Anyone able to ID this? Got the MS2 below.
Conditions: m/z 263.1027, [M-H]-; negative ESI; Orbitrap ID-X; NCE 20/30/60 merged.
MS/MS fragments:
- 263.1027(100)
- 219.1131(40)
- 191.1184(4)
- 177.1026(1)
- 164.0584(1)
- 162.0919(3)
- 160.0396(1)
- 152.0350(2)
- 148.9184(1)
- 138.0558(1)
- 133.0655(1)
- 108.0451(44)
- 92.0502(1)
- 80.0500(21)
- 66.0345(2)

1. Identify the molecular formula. C13H16N2O4
2. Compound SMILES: Cn1ccc(C(=O)N2CCC(C(=O)O)CC2)cc1=O
